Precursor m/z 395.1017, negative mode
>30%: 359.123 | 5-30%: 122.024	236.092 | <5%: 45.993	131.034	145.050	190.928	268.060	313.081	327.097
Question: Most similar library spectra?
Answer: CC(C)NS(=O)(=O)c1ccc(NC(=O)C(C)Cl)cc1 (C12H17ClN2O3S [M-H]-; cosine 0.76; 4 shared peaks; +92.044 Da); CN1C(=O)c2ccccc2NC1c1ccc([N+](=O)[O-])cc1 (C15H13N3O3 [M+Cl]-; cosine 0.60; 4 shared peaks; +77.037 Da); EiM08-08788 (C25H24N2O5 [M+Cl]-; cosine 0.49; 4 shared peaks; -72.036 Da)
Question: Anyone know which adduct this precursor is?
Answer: [M+Cl]-
Question: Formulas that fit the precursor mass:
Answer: C18H20N2O6 (+0.5 ppm), C19H24N2OS2 (-2.0 ppm), C13H29ClN2O3S2 (+4.1 ppm); 48 CHNOPSFCl formulas within 5 ppm
Question: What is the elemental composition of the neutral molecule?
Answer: C18H20N2O6
Question: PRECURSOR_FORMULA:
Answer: C18H20ClN2O6-
Question: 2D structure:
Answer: CCOC(=O)C1=C(C)NC(C)=C(C(=O)OC)C1c1cccc([N+](=O)[O-])c1
Question: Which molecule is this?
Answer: nitrendipine
Question: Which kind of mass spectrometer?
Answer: Orbitrap ID-X
Question: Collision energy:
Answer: 20% (normalized)
